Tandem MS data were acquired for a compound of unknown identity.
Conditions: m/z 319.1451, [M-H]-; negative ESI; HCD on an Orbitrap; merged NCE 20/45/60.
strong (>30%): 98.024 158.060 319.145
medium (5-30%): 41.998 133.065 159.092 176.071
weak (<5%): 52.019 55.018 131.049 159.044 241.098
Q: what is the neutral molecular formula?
C20H20N2O2
Assigned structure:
O=C(CCC(=O)c1ccccc1)NCCc1c[nH]c2ccccc12
